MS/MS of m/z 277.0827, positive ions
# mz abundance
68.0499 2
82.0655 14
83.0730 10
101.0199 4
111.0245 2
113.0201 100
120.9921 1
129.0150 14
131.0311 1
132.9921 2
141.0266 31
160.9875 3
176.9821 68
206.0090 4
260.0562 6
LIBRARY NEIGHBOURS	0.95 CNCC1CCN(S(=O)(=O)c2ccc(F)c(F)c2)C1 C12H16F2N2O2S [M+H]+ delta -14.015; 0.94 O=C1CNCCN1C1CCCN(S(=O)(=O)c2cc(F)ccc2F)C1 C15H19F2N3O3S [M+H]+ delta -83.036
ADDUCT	[M+H]+
CANDIDATE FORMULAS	C11H14F2N2O2S (+3.7 ppm), C10H16ClF3O3 (+5.1 ppm), C13H21ClS2 (-6.9 ppm); 40 CHNOPSFCl formulas within 10 ppm
FORMULA	C11H14F2N2O2S
FRAGMENTS	260.0562 C11H12F2NO2S+; 206.0090 C7H6F2NO2S+; 176.9821 C6H3F2O2S+; 113.0201 C6H3F2+; 83.0730 C5H9N+; 82.0655 C5H8N+
RDBE	5
GROUPS	primary amine, sulfonamide, benzene ring, pyrrolidine, aryl fluoride
SMILES	NCC1CCN(S(=O)(=O)c2cc(F)ccc2F)C1
INSTRUMENT	Bruker timsTOF Pro 2
COLLISION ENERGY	40 eV
